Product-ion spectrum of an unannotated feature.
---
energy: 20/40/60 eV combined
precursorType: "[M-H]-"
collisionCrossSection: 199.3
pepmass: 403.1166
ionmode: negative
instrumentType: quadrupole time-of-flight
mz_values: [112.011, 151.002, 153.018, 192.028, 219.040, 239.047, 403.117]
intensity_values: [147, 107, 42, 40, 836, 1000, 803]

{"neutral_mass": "404.1231", "precursor_ion": "C18H17F2N6OS-", "fragments": "239.047 C11H9F2N2S-, 192.028 C10H7FNS-, 112.011 C4H4N2S-", "formula": "C18H18F2N6OS", "rdbe": "12", "groups": "urea; benzene ring; thiazole; aryl fluoride", "smiles": "Cc1nc(NC(=O)NCc2nnc3n2CCC3)sc1Cc1ccc(F)cc1F"}
